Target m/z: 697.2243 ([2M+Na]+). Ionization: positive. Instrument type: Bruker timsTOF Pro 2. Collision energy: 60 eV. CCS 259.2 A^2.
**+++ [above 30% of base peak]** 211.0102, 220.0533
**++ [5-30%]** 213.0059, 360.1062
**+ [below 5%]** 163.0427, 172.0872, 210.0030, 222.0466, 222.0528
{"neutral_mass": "337.1170", "formula": "C17H23NO2S2", "fragments": "360.1062 C17H23NNaO2S2+; 220.0533 C10H13NaO2S+; 210.0030 C7H9NNaOS2+", "smiles": "CC(C)Oc1ccccc1CS(=O)Cc1csc(C(C)C)n1"}
